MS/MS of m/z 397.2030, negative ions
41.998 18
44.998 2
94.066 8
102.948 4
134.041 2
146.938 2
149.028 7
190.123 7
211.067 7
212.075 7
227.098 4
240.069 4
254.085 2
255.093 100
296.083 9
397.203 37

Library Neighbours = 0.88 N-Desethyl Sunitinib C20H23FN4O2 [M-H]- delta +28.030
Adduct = [M-H]-
Formula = C22H27FN4O2
Fragments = 227.098 C14H12FN2-, 212.075 C13H9FN2-, 211.067 C13H8FN2-, 94.066 C6H8N-, 41.998 CNO-
Class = Organoheterocyclic compounds > Indoles and derivatives > Indolines
Smiles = CCN(CC)CCNC(=O)c1c(C)[nH]c(C=C2C(=O)Nc3ccc(F)cc32)c1C
Name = Sunitinib
Instrument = Orbitrap ID-X, MSn scans merged into one pseudo-MS2
Collision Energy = stepped or merged NCE 20/40/45/60
